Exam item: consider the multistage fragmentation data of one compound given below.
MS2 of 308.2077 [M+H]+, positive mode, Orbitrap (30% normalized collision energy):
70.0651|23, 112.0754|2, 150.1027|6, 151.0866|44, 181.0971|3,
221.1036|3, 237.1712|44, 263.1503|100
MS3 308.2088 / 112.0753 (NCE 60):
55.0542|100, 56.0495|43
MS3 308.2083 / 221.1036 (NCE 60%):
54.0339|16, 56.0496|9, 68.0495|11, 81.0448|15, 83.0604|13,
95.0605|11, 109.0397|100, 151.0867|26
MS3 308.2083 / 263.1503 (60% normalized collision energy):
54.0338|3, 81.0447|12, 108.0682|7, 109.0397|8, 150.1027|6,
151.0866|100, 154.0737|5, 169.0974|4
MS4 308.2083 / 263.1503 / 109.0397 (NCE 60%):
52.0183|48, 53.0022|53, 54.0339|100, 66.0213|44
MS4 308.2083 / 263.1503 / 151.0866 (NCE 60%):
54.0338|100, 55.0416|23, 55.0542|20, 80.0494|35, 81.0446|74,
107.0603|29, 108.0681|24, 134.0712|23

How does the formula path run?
C15H26N5O2+, minus C9H16N4O gives C6H10NO+
C15H26N5O2+, minus C5H13N gives C10H13N4O2+
C15H26N5O2+, minus C2H7N gives C13H19N4O2+, minus C8H14N2O gives C5H5N2O+
C15H26N5O2+, minus C2H7N gives C13H19N4O2+, minus C5H8N2O gives C8H11N2O+
- Neutral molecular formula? C15H25N5O2
- Annotated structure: CCNC(=O)N1CCC(NC(=O)c2cc(C(C)C)nn2C)C1
